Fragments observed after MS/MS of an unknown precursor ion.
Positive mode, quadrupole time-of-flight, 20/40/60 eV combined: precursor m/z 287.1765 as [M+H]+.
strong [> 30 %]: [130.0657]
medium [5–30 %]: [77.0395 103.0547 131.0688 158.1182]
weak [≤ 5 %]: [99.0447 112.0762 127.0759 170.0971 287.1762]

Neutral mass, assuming [M+H]+: 287.1765 - 1.0073 = 286.1692 Da.
18 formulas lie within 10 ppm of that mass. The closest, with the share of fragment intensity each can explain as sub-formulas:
C14H23FN2O3 -0.2 ppm, 12%
C8H24FN6O2P +3.4 ppm, 81%
C17H22N2O2 +3.8 ppm, 91%
C14H26N2O2S -8.0 ppm, 12%
Note: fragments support C17H22N2O2 best. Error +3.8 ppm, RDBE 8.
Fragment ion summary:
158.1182 C8H16NO2+, loss of C9H7N
130.0657 C9H8N+, loss of C8H15NO2
127.0759 C7H11O2+, loss of C10H12N2
112.0762 C6H10NO+, loss of C11H13NO
77.0395 C6H5+, loss of C11H18N2O2; phenyl
Possible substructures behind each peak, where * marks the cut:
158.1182 *N(C)C(=O)C1CC(OCC)C1
130.0657 *Cc1cccc2[nH]ccc12
127.0759 *C(=O)C1CC(OCC)C1
112.0762 *C1CC(C(=O)N(*)C)C1
The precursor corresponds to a C17H22N2O2 species with structure CCOC1CC(C(=O)N(C)Cc2cccc3[nH]ccc23)C1.
